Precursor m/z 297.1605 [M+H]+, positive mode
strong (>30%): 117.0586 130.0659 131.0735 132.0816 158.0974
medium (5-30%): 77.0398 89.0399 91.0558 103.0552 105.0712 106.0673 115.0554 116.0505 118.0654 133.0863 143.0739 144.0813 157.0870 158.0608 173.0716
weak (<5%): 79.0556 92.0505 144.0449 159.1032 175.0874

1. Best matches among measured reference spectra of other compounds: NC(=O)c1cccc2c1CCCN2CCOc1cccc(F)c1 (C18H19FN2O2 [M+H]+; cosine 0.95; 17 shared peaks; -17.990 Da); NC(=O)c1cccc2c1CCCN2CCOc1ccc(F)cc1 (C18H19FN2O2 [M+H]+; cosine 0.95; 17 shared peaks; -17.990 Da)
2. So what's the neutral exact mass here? 296.1525
3. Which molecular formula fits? C18H20N2O2
4. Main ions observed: 132.0816 C9H10N+, 131.0735 C9H9N+, 130.0659 C9H8N+
5. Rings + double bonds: 10
6. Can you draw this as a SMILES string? NC(=O)c1cccc2c1CCCN2CCOc1ccccc1
7. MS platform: Bruker timsTOF Pro 2
8. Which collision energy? 60 eV
9. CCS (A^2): 174.0
